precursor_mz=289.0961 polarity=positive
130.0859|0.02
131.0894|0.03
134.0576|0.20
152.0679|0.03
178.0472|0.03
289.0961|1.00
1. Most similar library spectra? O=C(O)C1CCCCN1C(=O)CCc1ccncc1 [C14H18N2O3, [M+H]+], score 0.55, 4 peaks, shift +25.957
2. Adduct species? [M+Na]+
3. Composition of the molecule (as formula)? C13H15FN2O3
4. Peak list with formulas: 152.0679 C6H11NNaO2+, 134.0576 C6H9NNaO+
5. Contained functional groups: carboxylic acid; urea; benzene ring; piperidine; aryl fluoride
6. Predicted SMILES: O=C(O)C1CCCN(C(=O)Nc2ccccc2F)C1
7. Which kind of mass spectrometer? Orbitrap ID-X
8. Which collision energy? merged NCE 20/30/60
